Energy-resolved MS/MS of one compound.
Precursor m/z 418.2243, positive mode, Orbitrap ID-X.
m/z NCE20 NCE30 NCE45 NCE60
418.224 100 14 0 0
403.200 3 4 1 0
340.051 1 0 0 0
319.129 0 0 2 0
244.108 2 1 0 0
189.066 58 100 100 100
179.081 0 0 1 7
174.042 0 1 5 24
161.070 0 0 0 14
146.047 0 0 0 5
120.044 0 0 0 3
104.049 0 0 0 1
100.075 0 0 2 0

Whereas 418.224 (C24H28N5O2+) is the most intense fragment under gentle conditions, 189.066 (C10H9N2O2+) prevails under harsh ones.
- What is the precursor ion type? [M+H]+
- Assigned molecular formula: C24H27N5O2
- Which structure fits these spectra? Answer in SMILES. COc1c2ccc(C(=O)N3CC(n4c(C(C)(C)C)nc5ccccc54)C3)cc2nn1C
